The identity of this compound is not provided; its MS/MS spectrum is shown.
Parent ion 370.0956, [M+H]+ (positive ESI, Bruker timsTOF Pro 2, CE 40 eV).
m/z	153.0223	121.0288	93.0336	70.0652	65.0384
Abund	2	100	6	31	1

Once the [M+H]+ adduct is accounted for, M = 370.0956 - 1.0073 = 369.0883 Da.
Mass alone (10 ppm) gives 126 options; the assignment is C19H16ClN3O3, error +0.8 ppm, RDBE 13.
Assign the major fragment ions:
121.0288 C7H5O2+, loss of C12H12ClN3O
93.0336 C6H5O+, loss of C13H12ClN3O2
70.0652 C4H8N+, loss of C15H9ClN2O3; pyrrolinium (proline/pyrrolidine immonium)
Fragment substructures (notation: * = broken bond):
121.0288 *C(=O)c1ccccc1O
93.0336 *c1ccccc1O
70.0652 *C1CCCN1*
The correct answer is 2-{2-[3-(3-chlorophenyl)-1,2,4-oxadiazol-5-yl]pyrrolidine-1-carbonyl}phenol, C19H16ClN3O3, SMILES O=C(c1ccccc1O)N1CCCC1c1nc(-c2cccc(Cl)c2)no1.
